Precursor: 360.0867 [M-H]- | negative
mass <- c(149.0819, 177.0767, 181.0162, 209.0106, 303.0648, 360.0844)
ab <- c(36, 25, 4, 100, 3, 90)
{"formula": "C16H16ClN5O3", "smiles": "COc1ccc(Cl)cc1C(=O)Nc1nnc(-c2ccnn2C(C)C)o1", "instrument": "Orbitrap ID-X", "collision_energy": "20% (normalized)"}
